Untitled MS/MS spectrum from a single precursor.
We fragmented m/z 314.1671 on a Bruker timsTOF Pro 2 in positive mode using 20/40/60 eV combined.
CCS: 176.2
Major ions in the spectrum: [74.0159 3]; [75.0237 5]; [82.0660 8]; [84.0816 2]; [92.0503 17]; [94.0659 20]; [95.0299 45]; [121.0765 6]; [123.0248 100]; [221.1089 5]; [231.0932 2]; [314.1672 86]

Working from [M+H]+: M = 314.1671 - 1.0073 = 313.1598 Da.
Mass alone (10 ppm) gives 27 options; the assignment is C18H20FN3O, error +2.5 ppm, RDBE 10.
Major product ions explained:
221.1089 C12H14FN2O+, loss of C6H7N
123.0248 C7H4FO+, loss of C11H17N3
121.0765 C7H9N2+, loss of C11H12FNO
95.0299 C6H4F+, loss of C12H17N3O
82.0660 C5H8N+, loss of C13H13FN2O
Fragments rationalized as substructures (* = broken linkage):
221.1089 *N(CC1CCNC1)C(=O)c1ccc(F)cc1
123.0248 *C(=O)c1ccc(F)cc1
121.0765 *CN(*)Cc1cccnc1
95.0299 *c1ccc(F)cc1
Candidate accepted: O=C(c1ccc(F)cc1)N(Cc1cccnc1)CC1CCNC1, C18H20FN3O.
